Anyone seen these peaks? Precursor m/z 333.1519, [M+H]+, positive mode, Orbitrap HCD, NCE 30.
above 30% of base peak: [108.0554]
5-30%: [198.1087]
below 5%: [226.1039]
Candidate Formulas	C17H18F2N4O (-0.7 ppm), C14H25ClN4OS (+2.6 ppm), C16H22F2O5 (+3.3 ppm), C14H19F3N4O2 (-4.2 ppm); 28 CHNOPSFCl formulas within 5 ppm
Formula	C17H18F2N4O
Smiles	O=C(C1NCc2[nH]ncc21)N1CCC(c2cccc(F)c2F)CC1
